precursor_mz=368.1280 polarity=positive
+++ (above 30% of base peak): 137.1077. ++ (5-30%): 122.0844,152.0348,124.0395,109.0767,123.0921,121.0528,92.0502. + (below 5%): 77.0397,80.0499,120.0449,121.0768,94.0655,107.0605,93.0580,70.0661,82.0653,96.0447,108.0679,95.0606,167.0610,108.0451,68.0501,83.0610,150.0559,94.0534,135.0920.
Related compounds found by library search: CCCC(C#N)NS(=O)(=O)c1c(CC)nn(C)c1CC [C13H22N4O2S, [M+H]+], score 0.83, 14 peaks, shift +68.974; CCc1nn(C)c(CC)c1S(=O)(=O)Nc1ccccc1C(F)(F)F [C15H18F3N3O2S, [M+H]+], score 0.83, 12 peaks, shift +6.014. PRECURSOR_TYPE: [M+H]+. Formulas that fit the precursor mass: C13H23Cl2F4N3 (+0.6 ppm), C16H21N3O5S (+1.4 ppm), C14H23FNO7P (+3.0 ppm), C14H26NO6PS (-3.1 ppm), C19H26ClNS2 (+3.3 ppm); 101 CHNOPSFCl formulas within 10 ppm. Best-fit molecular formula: C16H21N3O5S. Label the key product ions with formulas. 152.0348 C7H6NO3+, 137.1077 C8H13N2+, 122.0844 C7H10N2+. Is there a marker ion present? 77.0397 = phenyl. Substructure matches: carboxylic acid; methoxy; aniline nitrogen; sulfonamide; benzene ring; pyrazole. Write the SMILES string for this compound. c1c(C(=O)O)ccc(OC)c1NS(=O)(=O)c1c(CC)nn(C)c1CC. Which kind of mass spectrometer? Bruker timsTOF Pro 2. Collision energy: 60 eV. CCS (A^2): 180.6.
